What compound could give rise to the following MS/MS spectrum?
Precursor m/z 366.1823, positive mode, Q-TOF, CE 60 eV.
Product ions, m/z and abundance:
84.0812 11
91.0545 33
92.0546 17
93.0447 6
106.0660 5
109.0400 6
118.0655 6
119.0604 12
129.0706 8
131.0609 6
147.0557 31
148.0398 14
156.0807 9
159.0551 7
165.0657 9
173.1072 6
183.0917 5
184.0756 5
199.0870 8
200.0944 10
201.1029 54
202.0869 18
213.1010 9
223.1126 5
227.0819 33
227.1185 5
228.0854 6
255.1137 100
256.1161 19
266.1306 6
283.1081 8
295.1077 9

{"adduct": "[M+H]+", "neutral_mass": "365.1739", "precursor_ion": "C21H24N3O3+", "fragments": "255.1137 C15H15N2O2+, 227.0819 C13H11N2O2+, 201.1029 C12H13N2O+, 148.0398 C8H6NO2+, 147.0557 C8H7N2O+, 119.0604 C7H7N2+, 91.0545 C7H7+, 84.0812 C5H10N+", "formula": "C21H23N3O3", "rdbe": "12", "groups": "amide; lactam; benzene ring; pyridine", "smiles": "Cc1ccc(Oc2ccc(NC(=O)C3CC(=O)N(CC4CC4)C3)cn2)cc1", "name": "1-(cyclopropylmethyl)-N-[6-(4-methylphenoxy)pyridin-3-yl]-5-oxopyrrolidine-3-carboxamide"}
